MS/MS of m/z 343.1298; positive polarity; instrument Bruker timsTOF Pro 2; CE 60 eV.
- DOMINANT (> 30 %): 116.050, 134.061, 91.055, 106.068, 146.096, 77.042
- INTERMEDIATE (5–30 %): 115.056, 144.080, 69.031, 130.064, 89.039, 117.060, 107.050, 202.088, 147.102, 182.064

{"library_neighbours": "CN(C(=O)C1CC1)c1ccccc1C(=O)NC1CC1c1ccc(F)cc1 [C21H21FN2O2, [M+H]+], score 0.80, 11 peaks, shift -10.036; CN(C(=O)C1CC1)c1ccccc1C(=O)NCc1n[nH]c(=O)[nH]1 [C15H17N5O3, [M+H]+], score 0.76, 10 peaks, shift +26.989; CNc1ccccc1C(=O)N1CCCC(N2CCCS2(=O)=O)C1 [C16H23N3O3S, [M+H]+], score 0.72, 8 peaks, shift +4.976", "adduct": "[M+H]+", "candidate_formulas": "C18H18N2O5 (+2.8 ppm), C21H23ClS (+4.7 ppm), C9H17F3N8OS (+7.9 ppm), C8H19ClF4N6O2 (+9.1 ppm); 74 CHNOPSFCl formulas within 10 ppm", "formula": "C18H18N2O5", "fragments": "134.061 C8H8NO+; 116.050 C8H6N+; 91.055 C7H7+", "smiles": "CN(C(=O)C1CC1)c1ccccc1C(=O)NCc1ccc(C(=O)O)o1"}
